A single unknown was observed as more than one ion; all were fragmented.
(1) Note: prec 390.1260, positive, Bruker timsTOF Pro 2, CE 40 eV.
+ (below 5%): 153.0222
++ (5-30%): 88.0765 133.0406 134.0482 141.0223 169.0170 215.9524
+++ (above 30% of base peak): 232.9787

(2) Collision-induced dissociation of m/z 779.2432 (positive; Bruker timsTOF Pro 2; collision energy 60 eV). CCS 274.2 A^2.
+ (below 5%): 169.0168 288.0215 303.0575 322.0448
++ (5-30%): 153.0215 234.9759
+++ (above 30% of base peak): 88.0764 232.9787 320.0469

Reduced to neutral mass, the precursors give 389.1187 from 390.1260 as [M+H]+; 389.1180 from 779.2432 as [2M+H]+.
Which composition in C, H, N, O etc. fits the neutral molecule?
C16H24ClN3O4S
Which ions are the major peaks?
from the [M+H]+ precursor, 215.9524 C7H3ClNO3S+, 169.0170 C7H6ClN2O+, 88.0765 C4H10NO+
Molecular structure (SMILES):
CCC(C)(C)NC(=O)c1ccc(NS(=O)(=O)N2CC(OC)C2)cc1Cl
